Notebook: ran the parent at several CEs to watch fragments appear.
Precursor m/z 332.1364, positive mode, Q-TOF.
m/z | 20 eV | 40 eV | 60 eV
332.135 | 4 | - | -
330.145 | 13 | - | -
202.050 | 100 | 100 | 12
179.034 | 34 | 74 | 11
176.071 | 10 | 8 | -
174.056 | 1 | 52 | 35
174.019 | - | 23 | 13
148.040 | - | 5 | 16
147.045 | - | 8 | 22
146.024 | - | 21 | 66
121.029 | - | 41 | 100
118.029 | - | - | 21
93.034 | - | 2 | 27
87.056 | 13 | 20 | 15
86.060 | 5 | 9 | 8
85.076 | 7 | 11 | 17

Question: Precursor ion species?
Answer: [M+H]+
Question: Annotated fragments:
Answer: 121.029 C7H5O2+; 93.034 C6H5O+; 87.056 C3H7N2O+; 85.076 C4H9N2+
Question: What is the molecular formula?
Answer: C15H17N5O4
Question: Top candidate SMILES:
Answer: CC(=O)NCCNC(=O)c1cn(-c2ccc3c(c2)OCCO3)nn1
